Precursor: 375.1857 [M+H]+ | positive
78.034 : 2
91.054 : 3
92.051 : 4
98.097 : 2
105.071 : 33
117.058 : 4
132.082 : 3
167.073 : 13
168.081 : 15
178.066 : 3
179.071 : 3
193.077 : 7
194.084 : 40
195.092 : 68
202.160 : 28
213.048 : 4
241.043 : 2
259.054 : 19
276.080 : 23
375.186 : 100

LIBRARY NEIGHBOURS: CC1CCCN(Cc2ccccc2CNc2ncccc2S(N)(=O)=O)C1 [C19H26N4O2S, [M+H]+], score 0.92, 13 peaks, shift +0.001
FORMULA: C19H26N4O2S
FRAGMENTS: 195.092 C13H11N2+; 194.084 C13H10N2+; 105.071 C8H9+
SMILES: CC1CCCCN1Cc1ccccc1CNc1ncccc1S(N)(=O)=O
INSTRUMENT: Bruker timsTOF Pro 2
COLLISION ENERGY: stepped 20/40/60 eV
CCS: 181.0
